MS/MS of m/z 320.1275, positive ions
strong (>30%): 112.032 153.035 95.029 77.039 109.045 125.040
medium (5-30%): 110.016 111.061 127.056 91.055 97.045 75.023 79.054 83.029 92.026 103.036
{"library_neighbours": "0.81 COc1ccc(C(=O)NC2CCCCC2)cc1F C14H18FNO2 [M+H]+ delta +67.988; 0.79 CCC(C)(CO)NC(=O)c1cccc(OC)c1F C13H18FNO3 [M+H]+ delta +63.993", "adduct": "[M+H]+", "formula": "C15H17F4NO2", "smiles": "COc1ccc(C(=O)NC2CCCC(C(F)(F)F)C2)cc1F", "instrument": "Bruker timsTOF Pro 2", "collision_energy": "60 eV", "ccs": "171.8"}
